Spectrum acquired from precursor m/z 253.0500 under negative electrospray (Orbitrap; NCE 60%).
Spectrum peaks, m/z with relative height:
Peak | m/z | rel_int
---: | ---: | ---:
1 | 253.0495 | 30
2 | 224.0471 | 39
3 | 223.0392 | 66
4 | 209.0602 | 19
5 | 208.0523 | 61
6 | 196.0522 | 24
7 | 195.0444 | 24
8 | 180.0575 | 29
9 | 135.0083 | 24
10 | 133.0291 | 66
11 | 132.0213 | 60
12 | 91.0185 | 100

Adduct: [M-H]-
Neutral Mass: 254.0579
Precursor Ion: C15H9O4-
Fragments: 209.0602 C14H9O2-, 208.0523 C14H8O2-, 133.0291 C8H5O2-, 132.0213 C8H4O2-, 91.0185 C6H3O-
Formula: C15H10O4
Rdbe: 11
Class: Isoflavonoids / Isoflav-2-enes
Np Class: Shikimates and Phenylpropanoids > Isoflavonoids > Isoflavones
Groups: phenol; benzene ring
Name: daidzein
Smiles: O=c1c(-c2ccc(O)cc2)coc2cc(O)ccc12
Main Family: Fabaceae
